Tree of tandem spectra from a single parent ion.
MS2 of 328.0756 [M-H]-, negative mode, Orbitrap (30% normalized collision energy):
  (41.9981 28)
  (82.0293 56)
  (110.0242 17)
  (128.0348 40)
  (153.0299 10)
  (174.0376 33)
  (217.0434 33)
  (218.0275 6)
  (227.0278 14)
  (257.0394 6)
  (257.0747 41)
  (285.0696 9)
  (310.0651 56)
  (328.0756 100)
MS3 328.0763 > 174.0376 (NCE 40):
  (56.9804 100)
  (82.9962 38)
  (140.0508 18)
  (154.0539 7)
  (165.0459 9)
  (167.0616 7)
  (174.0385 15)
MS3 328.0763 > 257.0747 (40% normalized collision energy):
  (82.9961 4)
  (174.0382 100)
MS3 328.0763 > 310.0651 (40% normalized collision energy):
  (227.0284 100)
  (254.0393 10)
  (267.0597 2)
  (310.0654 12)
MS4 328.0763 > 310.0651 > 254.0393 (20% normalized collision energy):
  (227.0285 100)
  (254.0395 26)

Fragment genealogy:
C16H14N3O3S- -(C6H6N2O3)-> C10H8NS-
C16H14N3O3S- -(C2HNO2)-> C14H13N2OS-
C16H14N3O3S- -(H2O)-> C16H12N3O2S- -(C3H4O)-> C13H8N3OS-
Question: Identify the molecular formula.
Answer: C16H15N3O3S
Question: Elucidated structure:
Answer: Cc1nc(-c2cccs2)ccc1C(=O)NC1CCC(=O)NC1=O
